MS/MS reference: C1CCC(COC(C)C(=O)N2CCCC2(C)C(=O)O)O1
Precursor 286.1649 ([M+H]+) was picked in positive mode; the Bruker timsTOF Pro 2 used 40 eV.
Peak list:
**strong (>30%)** 84.0809 85.0648
**medium (5-30%)** 156.1033 130.0875 112.0755
**weak (<5%)** 67.0541 184.0976 128.1073 129.0919 128.0702 138.0932 82.0655 110.0955
CCS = 160.8
